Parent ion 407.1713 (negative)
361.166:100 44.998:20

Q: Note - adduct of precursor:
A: [M+HCOO]-
Q: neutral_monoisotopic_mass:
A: 362.1729
Q: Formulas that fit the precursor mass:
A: C20H26O6 (+0.4 ppm), C14H27N4O5P (+3.3 ppm), C14H27F4N2O2P (-4.2 ppm), C15H27ClF4N2O (-4.7 ppm); 34 CHNOPSFCl formulas within 5 ppm
Q: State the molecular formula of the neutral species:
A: C20H26O6
Q: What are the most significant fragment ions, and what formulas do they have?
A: 361.166 C20H25O6-
Q: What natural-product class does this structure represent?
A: Shikimates and Phenylpropanoids > Lignans
Q: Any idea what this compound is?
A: Secoisolariciresinol
Q: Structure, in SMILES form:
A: c1cc(O)c(OC)cc1CC(CO)C(CO)Cc1ccc(O)c(OC)c1
Q: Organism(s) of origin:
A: Vitis vinifera, Taxus wallichiana, Solanum lycopersicum, among others
Q: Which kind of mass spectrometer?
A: Orbitrap ID-X
Q: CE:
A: NCE 20%
